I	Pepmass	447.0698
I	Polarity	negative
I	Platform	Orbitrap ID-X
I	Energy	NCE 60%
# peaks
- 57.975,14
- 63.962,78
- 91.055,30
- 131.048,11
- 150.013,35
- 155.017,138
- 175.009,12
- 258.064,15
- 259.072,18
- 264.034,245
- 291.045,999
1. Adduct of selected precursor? [M-H]-
2. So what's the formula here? C21H16N6O2S2
3. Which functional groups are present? aniline nitrogen; sulfonamide; benzene ring
4. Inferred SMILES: Cc1ccc(S(=O)(=O)Nc2nc3ccccc3nc2Nc2ccc3nsnc3c2)cc1
